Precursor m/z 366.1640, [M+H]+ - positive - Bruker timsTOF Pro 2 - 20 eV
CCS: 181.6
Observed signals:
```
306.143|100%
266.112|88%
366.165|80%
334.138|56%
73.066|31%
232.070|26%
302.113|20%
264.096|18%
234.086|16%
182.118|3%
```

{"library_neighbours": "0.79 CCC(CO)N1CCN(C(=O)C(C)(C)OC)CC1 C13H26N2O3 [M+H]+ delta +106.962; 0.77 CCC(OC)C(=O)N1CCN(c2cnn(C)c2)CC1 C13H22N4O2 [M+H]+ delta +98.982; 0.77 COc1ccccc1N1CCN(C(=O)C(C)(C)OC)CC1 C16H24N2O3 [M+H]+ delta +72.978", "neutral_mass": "365.1562", "formula": "C15H22F3N3O4", "fragments": "334.138 C14H19F3N3O3+; 306.143 C13H19F3N3O2+; 266.112 C10H15F3N3O2+", "smiles": "n1c(CC(F)(F)F)noc1C1(OC)CCN(C(=O)C(C)(C)OC)CC1"}
